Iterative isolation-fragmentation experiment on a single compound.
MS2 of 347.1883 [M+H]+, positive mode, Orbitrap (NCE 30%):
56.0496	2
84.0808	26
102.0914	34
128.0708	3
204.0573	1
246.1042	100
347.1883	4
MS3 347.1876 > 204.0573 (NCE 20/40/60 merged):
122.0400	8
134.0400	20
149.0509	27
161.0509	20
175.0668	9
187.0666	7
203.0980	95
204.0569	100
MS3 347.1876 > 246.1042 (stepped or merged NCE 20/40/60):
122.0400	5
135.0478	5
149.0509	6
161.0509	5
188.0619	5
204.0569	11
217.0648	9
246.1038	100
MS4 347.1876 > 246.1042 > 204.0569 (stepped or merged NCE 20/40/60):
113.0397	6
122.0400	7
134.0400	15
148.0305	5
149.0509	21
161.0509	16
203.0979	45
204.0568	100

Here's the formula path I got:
C18H24FN4O2+ -(C8H17NO)-> C10H7FN3O+
C18H24FN4O2+ -(C5H11NO)-> C13H13FN3O+ -(C3H6)-> C10H7FN3O+
formula	C18H23FN4O2
smiles	CCCc1c(NC(=O)N2CCC(O)CC2)cnn1-c1cccc(F)c1
